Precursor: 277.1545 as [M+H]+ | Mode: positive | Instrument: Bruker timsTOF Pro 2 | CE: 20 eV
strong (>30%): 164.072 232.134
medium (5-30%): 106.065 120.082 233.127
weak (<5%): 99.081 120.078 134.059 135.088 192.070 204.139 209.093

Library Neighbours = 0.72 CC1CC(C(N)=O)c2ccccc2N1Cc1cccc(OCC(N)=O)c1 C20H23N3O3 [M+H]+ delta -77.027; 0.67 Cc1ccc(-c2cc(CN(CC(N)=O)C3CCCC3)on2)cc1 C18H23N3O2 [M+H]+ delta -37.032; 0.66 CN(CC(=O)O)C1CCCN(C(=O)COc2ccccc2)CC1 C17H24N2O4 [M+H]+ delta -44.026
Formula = C15H20N2O3
Fragments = 232.134 C14H18NO2+, 164.072 C9H10NO2+, 120.082 C8H10N+
Smiles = NC(=O)C(NC(=O)COC1CCCC1)c1ccccc1
